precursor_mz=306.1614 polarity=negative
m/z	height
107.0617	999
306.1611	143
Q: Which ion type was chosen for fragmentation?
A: [M-H]-
Q: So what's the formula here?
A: C19H21N3O
Q: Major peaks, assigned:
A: 107.0617 C6H7N2-
Q: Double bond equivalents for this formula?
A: 11
Q: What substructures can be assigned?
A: urea, benzene ring, pyridine
Q: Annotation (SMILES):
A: c1c(NC(=O)N2CCC(=Cc3ccccc3)CC2)ccnc1C
Q: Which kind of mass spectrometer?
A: Bruker timsTOF Pro 2
Q: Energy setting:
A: stepped 20/40/60 eV
Q: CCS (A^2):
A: 186.1
